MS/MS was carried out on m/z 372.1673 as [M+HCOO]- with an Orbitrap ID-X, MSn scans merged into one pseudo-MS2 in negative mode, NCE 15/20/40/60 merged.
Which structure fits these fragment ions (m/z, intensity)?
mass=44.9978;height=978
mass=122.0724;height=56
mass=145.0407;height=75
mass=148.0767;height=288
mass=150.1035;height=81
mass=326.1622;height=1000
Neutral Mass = 327.1695
Precursor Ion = C18H22N5O4-
Formula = C17H21N5O2
Rdbe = 10
Groups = amide; secondary amine; benzene ring
Smiles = O=C(NCc1nnc2n1CCCC2)C1NCCOc2ccccc21
